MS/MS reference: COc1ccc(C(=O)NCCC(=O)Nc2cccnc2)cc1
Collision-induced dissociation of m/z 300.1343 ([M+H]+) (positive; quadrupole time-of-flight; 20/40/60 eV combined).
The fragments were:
# strong (> 30 %)
135.0453
# medium (5–30 %)
77.0399 92.0268 95.0615 107.0502 206.0819 300.1352
# weak (≤ 5 %)
149.0720
